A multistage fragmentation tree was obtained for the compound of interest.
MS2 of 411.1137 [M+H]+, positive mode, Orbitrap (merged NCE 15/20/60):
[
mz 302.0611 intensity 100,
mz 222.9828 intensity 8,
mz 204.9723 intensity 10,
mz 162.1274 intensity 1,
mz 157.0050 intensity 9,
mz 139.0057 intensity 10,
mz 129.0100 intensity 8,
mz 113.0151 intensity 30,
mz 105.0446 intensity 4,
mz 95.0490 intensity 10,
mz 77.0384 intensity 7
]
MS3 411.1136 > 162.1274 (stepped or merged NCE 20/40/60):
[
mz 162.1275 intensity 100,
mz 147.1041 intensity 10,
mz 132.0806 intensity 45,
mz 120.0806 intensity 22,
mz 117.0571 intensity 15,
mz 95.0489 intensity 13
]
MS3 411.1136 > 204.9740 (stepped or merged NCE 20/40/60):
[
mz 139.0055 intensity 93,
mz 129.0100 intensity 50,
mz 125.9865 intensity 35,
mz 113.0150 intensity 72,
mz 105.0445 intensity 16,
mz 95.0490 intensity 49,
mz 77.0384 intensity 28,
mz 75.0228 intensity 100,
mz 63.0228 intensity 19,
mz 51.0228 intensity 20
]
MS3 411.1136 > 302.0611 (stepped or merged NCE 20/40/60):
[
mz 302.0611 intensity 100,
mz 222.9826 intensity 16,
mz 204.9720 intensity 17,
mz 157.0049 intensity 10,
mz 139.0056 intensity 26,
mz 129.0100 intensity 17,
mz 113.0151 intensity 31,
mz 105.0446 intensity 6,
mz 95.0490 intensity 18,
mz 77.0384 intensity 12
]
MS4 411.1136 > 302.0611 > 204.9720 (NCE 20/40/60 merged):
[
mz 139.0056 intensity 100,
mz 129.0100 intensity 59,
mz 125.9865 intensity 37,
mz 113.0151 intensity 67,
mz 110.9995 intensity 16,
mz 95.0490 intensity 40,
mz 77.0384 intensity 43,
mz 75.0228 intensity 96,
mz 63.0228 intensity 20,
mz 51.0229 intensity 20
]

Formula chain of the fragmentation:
C19H24ClN2O4S+ -(C8H8ClNO4S)-> C11H16N+
C19H24ClN2O4S+ -(C9H20NO4)-> C10H4ClNS+
C19H24ClN2O4S+ -(C6H7NO)-> C13H17ClNO3S+ -(C6H11N)-> C7H6ClO3S+
{"formula": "C19H23ClN2O4S", "smiles": "COc1ccc(Cl)cc1S(=O)(=O)N1CCC(COc2ccncc2C)CC1"}
